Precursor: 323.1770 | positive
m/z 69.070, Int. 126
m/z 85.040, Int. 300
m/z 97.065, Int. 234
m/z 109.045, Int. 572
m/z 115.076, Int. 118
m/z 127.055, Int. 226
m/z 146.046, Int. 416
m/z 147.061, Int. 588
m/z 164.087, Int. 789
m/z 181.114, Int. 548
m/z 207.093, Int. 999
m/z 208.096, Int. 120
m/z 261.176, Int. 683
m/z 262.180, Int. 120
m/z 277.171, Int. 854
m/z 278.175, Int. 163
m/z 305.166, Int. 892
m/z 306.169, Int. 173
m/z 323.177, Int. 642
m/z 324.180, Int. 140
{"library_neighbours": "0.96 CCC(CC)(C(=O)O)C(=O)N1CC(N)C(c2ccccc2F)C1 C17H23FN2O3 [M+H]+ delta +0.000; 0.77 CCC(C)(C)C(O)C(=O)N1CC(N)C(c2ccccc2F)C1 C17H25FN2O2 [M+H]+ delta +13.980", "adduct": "[M+H]+", "formula": "C17H23FN2O3", "neutral_losses": "H2O (water) to 305.166, CH2O2 (formic acid (or H2O + CO)) to 277.171", "diagnostic_ions": "109.045 = fluorobenzyl", "smiles": "CCC(CC)(C(=O)O)C(=O)N1CC(N)C(c2cccc(F)c2)C1", "instrument": "Bruker timsTOF Pro 2", "collision_energy": "20/40/60 eV combined", "ccs": "172.4"}
